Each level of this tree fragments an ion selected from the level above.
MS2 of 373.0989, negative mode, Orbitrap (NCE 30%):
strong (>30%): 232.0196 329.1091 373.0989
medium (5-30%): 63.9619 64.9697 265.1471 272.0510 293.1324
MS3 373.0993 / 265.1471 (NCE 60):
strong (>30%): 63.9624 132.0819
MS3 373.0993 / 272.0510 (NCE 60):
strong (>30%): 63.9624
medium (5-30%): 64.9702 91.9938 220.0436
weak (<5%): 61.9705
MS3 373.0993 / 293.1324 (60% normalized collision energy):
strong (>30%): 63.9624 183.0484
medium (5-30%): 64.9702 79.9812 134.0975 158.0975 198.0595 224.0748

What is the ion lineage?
C16H22ClN2O4S-, minus C4H7NO2 gives C12H15ClNO2S-
C16H22ClN2O4S-, minus CHClO2 gives C15H21N2O2S-
Fragmented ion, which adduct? [M-H]-
Which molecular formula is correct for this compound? C16H23ClN2O4S
2D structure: CC(C)c1ccc(Cl)c(S(=O)(=O)NC2CCN(CC(=O)O)CC2)c1
